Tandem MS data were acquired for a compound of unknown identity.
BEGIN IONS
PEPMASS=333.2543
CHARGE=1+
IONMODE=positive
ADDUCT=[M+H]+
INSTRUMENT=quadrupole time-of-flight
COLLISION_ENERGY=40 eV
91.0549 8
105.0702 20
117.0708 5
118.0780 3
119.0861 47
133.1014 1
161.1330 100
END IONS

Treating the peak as [M+H]+ leaves a neutral of 333.2543 - 1.0073 = 332.2470 Da.
Considering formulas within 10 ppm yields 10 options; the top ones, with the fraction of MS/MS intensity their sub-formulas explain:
C20H32N2O2 +1.9 ppm, 100%
C13H29FN8O +6.6 ppm, 1%
C15H30F2N6 -9.0 ppm, 1%
Chosen: C20H32N2O2. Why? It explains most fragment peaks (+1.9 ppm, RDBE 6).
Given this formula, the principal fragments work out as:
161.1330 C12H17+, loss of C8H16N2O2
119.0861 C9H11+, loss of C11H22N2O2
117.0708 C9H9+, loss of C11H24N2O2
105.0702 C8H9+, loss of C12H24N2O2
91.0549 C7H7+, loss of C13H26N2O2; benzyl/tropylium
Structural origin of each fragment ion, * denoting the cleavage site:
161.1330 *C(C)c1ccc(CC(C)C)cc1
105.0702 *c1ccc(C(*)C)cc1
91.0549 *Cc1ccc(*)cc1
Verdict: 2-{methyl[(oxolan-3-yl)methyl]amino}-N-{1-[4-(2-methylpropyl)phenyl]ethyl}acetamide, formula C20H32N2O2, SMILES CC(C)Cc1ccc(C(C)NC(=O)CN(C)CC2CCOC2)cc1.
